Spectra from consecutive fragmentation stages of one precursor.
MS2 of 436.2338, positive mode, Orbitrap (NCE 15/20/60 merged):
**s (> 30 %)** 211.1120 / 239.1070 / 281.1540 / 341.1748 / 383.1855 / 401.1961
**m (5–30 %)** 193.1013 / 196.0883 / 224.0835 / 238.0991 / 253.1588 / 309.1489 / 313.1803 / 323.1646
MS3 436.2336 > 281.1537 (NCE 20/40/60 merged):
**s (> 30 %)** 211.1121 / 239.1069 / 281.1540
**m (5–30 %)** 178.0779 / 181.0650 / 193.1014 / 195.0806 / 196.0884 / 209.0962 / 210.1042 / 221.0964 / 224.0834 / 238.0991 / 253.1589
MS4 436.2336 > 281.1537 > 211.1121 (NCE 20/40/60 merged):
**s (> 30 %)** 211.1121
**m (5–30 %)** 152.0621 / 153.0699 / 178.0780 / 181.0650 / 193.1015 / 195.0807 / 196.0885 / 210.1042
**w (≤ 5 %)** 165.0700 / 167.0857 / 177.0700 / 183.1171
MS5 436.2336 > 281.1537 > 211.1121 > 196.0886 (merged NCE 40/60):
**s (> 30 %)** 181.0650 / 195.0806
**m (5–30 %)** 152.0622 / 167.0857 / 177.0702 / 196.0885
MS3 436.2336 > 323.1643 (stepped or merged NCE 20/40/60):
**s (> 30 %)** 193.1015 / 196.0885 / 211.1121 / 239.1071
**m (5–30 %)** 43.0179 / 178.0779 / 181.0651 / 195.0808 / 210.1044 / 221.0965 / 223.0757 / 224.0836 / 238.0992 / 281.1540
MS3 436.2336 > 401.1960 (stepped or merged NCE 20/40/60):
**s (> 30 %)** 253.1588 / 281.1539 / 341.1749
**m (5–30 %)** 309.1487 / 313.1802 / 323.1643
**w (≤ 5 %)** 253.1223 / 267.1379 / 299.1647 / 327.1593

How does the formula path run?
C23H34NO7+ -(C4H13NO5)-> C19H21O2+ -(C4H6O)-> C15H15O+ -(CH3)-> C14H12O+
C23H34NO7+ -(C2H11NO4)-> C21H23O3+
C23H34NO7+ -(H5NO)-> C23H29O6+
ADDUCT	[M+NH4]+
FORMULA	C23H30O7
CLASS	Diterpenoids
SMILES	COC(=O)C1(C)CCC(=O)C2(C)c3c(O)cc(C(C)C)cc3C(O)C(OC(C)=O)C12
